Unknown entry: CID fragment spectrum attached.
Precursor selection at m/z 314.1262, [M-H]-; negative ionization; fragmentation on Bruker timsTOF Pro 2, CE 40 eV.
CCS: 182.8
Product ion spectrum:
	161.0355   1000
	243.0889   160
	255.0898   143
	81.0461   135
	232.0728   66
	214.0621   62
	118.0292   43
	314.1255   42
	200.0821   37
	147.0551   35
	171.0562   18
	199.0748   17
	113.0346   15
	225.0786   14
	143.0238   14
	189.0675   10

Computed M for [M-H]-: 314.1262 + 1.0073 = 315.1335
35 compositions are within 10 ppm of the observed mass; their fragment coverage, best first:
C15H17N5O3 +1.1 ppm, 100%
C9H18N9O2P +4.3 ppm, 100%
C13H16F3N5O +8.8 ppm, 99%
Candidate C15H17N5O3 preferred (+1.1 ppm, RDBE 10); candidates such as C9H18N9O2P achieve the same coverage only with more heteroatom kinds.
Here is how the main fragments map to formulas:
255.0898 C13H11N4O2-, loss of C2H5NO
243.0889 C12H11N4O2-, loss of C3H5NO
232.0728 C11H10N3O3-, loss of C4H6N2
161.0355 C8H5N2O2-, loss of C7H11N3O
81.0461 C4H5N2-, loss of C11H11N3O3
Structure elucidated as O=C(N)CCNC(=O)c1ccc(NC(=O)c2ccnn2C)cc1; its formula is C15H17N5O3.
